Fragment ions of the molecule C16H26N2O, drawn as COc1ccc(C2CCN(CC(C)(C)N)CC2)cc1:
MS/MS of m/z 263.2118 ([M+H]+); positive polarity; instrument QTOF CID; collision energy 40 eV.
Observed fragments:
84.0814 / 17
86.0968 / 15
112.1126 / 30
121.0656 / 21
133.0655 / 100
161.0970 / 13
202.1230 / 12
246.1864 / 42
